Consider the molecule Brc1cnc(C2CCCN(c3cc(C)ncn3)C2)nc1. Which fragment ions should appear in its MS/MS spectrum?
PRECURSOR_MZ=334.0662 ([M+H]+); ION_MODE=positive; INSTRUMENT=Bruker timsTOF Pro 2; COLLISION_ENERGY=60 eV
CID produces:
118.0528 19 C7H6N2+
122.0719 64 C6H8N3+
184.9712 20 C6H6BrN2+
195.9635 39 C7H5BrN2+
196.9712 26 C7H6BrN2+
208.9713 100 C8H6BrN2+
209.9791 74 C8H7BrN2+
225.0025 25 C9H10BrN2+
Ion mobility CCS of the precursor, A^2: 170.1
